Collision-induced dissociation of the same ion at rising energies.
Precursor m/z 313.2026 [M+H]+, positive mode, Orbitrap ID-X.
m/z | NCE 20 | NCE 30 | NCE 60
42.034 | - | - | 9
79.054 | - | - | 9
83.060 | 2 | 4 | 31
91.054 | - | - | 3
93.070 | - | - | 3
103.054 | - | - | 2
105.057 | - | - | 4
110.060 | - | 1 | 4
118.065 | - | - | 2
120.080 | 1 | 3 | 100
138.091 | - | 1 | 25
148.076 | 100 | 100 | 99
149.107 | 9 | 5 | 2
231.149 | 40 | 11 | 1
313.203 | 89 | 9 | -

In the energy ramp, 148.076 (C9H10NO+) starts as the base peak and 120.080 (C8H10N+) ends as it.
{"formula": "C18H24N4O", "smiles": "CN(C)c1cccc(C(=O)N2CCCCC2c2ccnn2C)c1"}
